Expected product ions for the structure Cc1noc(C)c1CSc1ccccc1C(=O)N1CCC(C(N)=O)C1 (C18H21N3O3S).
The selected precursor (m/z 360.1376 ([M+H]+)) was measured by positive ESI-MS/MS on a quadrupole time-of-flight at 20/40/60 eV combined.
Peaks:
30-100% at m/z 110.060 [C6H8NO+], 115.087 [C5H11N2O+], 137.006 [C7H5OS+], 251.085 [C12H15N2O2S+].
5-30% at m/z 68.050 [C4H6N+], 98.060 [C5H8NO+], 109.011 [C6H5S+], 253.082 [C15H13N2S+], 360.137 [C18H22N3O3S+].
0-5% at m/z 70.065 [C4H8N+], 86.060 [C4H8NO+].
Ion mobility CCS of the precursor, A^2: 174.4
